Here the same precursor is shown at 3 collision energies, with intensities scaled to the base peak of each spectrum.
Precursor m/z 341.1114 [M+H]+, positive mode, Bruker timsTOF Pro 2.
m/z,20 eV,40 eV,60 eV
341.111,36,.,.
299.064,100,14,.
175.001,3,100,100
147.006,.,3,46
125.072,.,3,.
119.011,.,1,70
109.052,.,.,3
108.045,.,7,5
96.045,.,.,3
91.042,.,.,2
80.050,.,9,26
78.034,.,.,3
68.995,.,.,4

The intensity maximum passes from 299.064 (C13H10F3N2O3+) at low energy to 175.001 (C7H2F3O2+) at high energy.
Key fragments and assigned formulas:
299.064 C13H10F3N2O3+; 175.001 C7H2F3O2+; 147.006 C6H2F3O+; 119.011 C5H2F3+; 80.050 C5H6N+
Neutral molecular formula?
C16H15F3N2O3
Can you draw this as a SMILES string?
CCCOc1cc(CNC(=O)c2cc(F)c(F)c(O)c2F)ccn1
